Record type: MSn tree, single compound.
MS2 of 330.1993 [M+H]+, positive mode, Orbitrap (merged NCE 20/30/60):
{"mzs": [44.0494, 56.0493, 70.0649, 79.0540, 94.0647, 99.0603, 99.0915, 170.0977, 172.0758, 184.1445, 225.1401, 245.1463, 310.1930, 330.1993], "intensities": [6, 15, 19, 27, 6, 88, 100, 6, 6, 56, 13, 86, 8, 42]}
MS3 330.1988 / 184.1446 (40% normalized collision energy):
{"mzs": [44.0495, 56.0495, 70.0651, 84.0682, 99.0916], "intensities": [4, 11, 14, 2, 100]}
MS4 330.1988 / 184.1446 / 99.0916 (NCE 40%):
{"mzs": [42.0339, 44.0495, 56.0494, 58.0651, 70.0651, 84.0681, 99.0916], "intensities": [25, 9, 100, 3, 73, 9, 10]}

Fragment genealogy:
C16H26F2N3O2+, minus C7H8F2O gives C9H18N3O+, minus C4H7NO gives C5H11N2+
{"formula": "C16H25F2N3O2", "smiles": "O=C(CN1CCN(C(=O)C2CCCC(F)(F)C2)CC1)NC1CC1"}
